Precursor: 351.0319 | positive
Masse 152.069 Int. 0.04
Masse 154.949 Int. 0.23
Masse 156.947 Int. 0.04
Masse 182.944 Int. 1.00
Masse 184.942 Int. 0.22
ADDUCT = [M+H]+
NEUTRAL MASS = 350.0242
FORMULA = C13H14BrF3N2O
PRECURSOR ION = C13H15BrF3N2O+
FRAGMENTS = 182.944 C7H4BrO+; 154.949 C6H4Br+; 152.069 C6H9F3N+
SMILES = NC1CCC(C(F)(F)F)N(C(=O)c2ccccc2Br)C1
INSTRUMENT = Bruker timsTOF Pro 2
COLLISION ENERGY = 40 eV
CCS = 161.0
